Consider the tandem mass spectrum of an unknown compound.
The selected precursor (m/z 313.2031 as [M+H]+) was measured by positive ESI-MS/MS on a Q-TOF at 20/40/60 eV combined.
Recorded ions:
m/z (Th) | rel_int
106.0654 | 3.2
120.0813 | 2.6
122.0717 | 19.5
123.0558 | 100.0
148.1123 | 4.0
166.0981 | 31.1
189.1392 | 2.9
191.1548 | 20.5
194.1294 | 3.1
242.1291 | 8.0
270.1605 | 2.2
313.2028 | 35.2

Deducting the [M+H]+ adduct from the precursor gives 313.2031 - 1.0073 = 312.1958 Da.
The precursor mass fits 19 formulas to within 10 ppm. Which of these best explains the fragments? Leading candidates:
C15H25FN4O2 -1.1 ppm, 95%
C10H26ClFN8 +1.7 ppm, 85%
C18H24N4O +2.6 ppm, 100%
C15H28N4OS -8.2 ppm, 95%
Looks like C18H24N4O is the answer: fragments fit, +2.6 ppm, RDBE 9.
Formulas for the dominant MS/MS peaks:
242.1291 C14H16N3O+, loss of C4H9N
194.1294 C10H16N3O+, loss of C8H9N
191.1548 C12H19N2+, loss of C6H6N2O
166.0981 C8H12N3O+, loss of C10H13N
148.1123 C10H14N+, loss of C8H11N3O
123.0558 C6H7N2O+, loss of C12H18N2
122.0717 C6H8N3+, loss of C12H17NO
106.0654 C7H8N+, loss of C11H17N3O
Suggested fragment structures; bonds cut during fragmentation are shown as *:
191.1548 *N1CCN(c2ccccc2)CC1CC
166.0981 *CCN(*)C(=O)c1n[nH]c(C)c1C
148.1123 *C(CC)CN(*)c1ccccc1
123.0558 *C(=O)c1n[nH]c(C)c1C
Taken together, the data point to CCC1CN(c2ccccc2)CCN1C(=O)c1n[nH]c(C)c1C (C18H24N4O).
Stereo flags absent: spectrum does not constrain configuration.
